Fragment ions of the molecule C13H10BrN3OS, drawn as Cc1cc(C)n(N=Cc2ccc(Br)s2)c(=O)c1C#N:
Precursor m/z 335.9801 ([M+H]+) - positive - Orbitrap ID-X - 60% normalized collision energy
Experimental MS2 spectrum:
* 69.9868 ... 3
* 80.0491 ... 6
* 81.9868 ... 26 C4H2S+
* 82.9821 ... 5
* 99.9973 ... 5
* 104.0491 ... 6 C7H6N+
* 108.9977 ... 100 C5H3NS+
* 116.9331 ... 28
* 131.0601 ... 10 C8H7N2+
* 149.0707 ... 64 C8H9N2O+
* 160.9053 ... 8 C4H2BrS+
* 187.9164 ... 75 C5H3BrNS+
